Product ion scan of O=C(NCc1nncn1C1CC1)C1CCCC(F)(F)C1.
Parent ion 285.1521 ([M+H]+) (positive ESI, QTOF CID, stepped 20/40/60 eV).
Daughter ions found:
strong (>30%): 285.1525 139.0982
medium (5-30%): 265.1461 122.0715 110.0717 99.0610 79.0547
weak (<5%): 119.0671 97.0515 77.0391 70.0406
Ion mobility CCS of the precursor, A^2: 163.4
